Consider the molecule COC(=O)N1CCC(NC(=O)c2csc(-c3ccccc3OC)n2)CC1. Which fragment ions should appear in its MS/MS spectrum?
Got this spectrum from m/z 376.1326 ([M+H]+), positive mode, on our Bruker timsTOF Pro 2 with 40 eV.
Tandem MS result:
**>30%** 218.0276 [C11H8NO2S+]
**5-30%** 70.0655 [C4H8N+],142.0871 [C7H12NO2+],190.0324 [C10H8NOS+],217.0433 [C11H9N2OS+],220.0256
**<5%** 82.0656 [C5H8N+],110.0606 [C6H8NO+]
Collision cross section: 188.5
